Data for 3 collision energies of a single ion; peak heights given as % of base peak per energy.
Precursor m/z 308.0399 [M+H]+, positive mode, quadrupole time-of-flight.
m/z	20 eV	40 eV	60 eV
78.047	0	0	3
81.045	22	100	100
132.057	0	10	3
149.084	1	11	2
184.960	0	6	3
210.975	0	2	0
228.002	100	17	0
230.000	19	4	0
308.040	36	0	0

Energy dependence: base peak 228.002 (C9H11BrNO+) at low CE -> 81.045 (C4H5N2+) at high CE.
Fragments: 228.002 C9H11BrNO+, 149.084 C9H11NO+, 81.045 C4H5N2+
Formula: C13H14BrN3O
Name: 7-bromo-4-[(1H-imidazol-4-yl)methyl]-2,3,4,5-tetrahydro-1,4-benzoxazepine
Smiles: Brc1ccc2c(c1)CN(Cc1c[nH]cn1)CCO2
